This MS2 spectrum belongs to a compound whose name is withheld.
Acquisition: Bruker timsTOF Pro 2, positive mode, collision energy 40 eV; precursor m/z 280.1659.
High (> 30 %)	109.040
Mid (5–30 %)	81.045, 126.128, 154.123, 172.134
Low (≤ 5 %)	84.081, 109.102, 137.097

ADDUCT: [M+H]+
FORMULA: C14H21N3O3
GROUPS: carboxylic acid, amide, piperidine, imidazole
SMILES: Cc1nc(C(=O)N2CCCC(C(C)(C)C(=O)O)C2)c[nH]1
NAME: 2-methyl-2-[1-(2-methyl-1H-imidazole-4-carbonyl)piperidin-3-yl]propanoic acid
